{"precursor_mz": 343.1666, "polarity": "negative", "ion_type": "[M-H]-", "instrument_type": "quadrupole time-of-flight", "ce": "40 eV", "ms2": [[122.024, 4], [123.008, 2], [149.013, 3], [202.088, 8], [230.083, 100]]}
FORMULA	C19H24N2O4
SMILES	COc1ccc(NC(=O)C2C3CCCC32)cc1OCC(=O)NC1CC1
